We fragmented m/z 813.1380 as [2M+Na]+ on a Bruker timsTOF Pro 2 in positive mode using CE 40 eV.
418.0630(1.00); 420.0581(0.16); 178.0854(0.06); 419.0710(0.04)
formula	C18H22BrNO4
smiles	O=C(O)CCN(C(=O)C1CC1c1cccc(Br)c1)C1CCOCC1
name	3-{1-[2-(3-bromophenyl)cyclopropyl]-N-(oxan-4-yl)formamido}propanoic acid
